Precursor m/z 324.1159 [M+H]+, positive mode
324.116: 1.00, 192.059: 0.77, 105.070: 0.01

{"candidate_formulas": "C15H15F2N3O3 (+1.5 ppm), C18H17N3OS (-1.9 ppm), C12H20Cl2FN5 (+2.0 ppm); 26 CHNOPSFCl formulas within 5 ppm", "formula": "C18H17N3OS", "fragments": "192.059 C9H10N3S+", "rdbe": "12", "groups": "amide; benzene ring", "smiles": "Cc1ccccc1-c1nnc(NC(=O)CCc2ccccc2)s1", "instrument": "Orbitrap ID-X", "collision_energy": "NCE 20%"}
